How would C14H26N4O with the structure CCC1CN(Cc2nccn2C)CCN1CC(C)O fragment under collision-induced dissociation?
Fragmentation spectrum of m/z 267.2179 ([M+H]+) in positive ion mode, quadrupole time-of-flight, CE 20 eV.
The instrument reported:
strong (>30%): 185.166 267.218
medium (5-30%): 95.061
weak (<5%): 138.104 156.126 171.150
Collision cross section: 158.9
